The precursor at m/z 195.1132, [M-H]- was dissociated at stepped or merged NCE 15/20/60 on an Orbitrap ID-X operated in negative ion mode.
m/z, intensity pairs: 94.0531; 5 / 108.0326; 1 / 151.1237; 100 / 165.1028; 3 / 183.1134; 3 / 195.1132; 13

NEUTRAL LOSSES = CO2 (carbon dioxide) to 151.1237
FORMULA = C10H16N2O2
SMILES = CC(C)(C)Cc1cn[nH]c1CC(=O)O
NAME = 2-[4-(2,2-dimethylpropyl)-1H-pyrazol-3-yl]acetic acid
